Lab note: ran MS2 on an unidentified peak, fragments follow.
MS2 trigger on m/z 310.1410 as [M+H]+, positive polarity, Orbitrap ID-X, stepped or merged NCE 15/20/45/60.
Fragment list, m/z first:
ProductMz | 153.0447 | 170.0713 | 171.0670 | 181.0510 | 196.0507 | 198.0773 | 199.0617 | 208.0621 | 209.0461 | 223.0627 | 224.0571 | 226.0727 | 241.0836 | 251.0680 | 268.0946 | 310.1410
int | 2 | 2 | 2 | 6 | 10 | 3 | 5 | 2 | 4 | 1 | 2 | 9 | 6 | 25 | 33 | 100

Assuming [M+H]+, what neutral mass results? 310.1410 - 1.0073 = 309.1337 Da.
18 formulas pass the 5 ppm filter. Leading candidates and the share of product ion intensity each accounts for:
C7H16F5N7O +0.2 ppm, 92%
C15H15N7O -0.3 ppm, 99%
C11H20FN3O6 +0.4 ppm, 87%
C15H23N3S2 +1.2 ppm, 75%
Chosen: C15H15N7O. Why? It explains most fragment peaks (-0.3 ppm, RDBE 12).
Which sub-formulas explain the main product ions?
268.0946 C12H10N7O+, loss of propene (C3H6)
251.0680 C12H7N6O+, loss of C3H9N
Parts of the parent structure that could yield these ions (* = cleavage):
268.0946 *n1nc(-c2ccc3oc(N)nc3c2)c2c(N)ncnc21
Chemotaxonomic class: Benzoxazoles
Compound: Sapanisertib. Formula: C15H15N7O. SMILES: CC(C)n1nc(-c2ccc3oc(N)nc3c2)c2c(N)ncnc21.
